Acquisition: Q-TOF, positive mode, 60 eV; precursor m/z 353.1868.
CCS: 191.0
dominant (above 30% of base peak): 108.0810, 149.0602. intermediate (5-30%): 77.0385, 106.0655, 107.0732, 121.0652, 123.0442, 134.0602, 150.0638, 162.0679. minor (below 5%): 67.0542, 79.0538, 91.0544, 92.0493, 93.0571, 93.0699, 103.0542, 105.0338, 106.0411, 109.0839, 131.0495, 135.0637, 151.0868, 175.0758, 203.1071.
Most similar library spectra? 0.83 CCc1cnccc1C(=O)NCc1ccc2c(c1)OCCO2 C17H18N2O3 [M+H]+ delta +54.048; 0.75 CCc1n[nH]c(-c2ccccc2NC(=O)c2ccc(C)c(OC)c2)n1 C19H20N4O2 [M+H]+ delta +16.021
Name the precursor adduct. [M+H]+
Formulas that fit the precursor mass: C21H24N2O3 (+2.4 ppm), C19H26F2N2S (+3.0 ppm), C11H25ClF4N6 (+8.5 ppm); 48 CHNOPSFCl formulas within 10 ppm
Best-fit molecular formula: C21H24N2O3
Key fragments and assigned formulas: 149.0602 C9H9O2+, 134.0602 C8H8NO+, 108.0810 C7H10N+
Please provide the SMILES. Cc1cnccc1CC(=O)NC1(c2ccc3c(c2)OCCO3)CCCC1
